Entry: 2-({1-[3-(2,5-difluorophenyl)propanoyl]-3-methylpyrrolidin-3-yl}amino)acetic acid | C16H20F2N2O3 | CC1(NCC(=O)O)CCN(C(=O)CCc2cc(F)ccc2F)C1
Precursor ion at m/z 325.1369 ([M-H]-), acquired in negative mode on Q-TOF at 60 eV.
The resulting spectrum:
	Mz: 73.0088; rel: 8; ann: C6H-
	Mz: 93.0145; rel: 100; ann: C6H2F-
	Mz: 113.0207; rel: 85; ann: C6H3F2-
	Mz: 119.0296; rel: 33; ann: C8H4F-
	Mz: 134.0405; rel: 21; ann: C8H5FN-
	Mz: 146.0409; rel: 7; ann: C9H5FN-
	Mz: 148.0565; rel: 8; ann: C9H7FN-
	Mz: 149.0273; rel: 6
	Mz: 156.0432; rel: 11
	Mz: 157.0991; rel: 48; ann: C7H13N2O2-
	Mz: 162.0373; rel: 48
	Mz: 164.0513; rel: 9; ann: C9H7FNO-
Collision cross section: 173.3
